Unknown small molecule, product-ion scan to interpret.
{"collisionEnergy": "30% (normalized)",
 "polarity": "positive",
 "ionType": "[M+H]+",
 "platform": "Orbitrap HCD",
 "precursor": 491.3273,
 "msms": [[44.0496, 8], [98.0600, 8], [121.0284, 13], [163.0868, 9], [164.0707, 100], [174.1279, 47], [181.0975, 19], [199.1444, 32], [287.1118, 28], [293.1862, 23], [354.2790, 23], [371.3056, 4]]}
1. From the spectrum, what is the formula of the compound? C31H42N2O3
2. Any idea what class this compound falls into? Benzenoids > Benzene and substituted derivatives > Benzoic acids and derivatives
3. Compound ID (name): Edasalonexent
4. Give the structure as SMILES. C(C)C=CCC=CCC=CCC=CCC=CCC=CCCC(=O)NCCNC(=O)c1ccccc1O
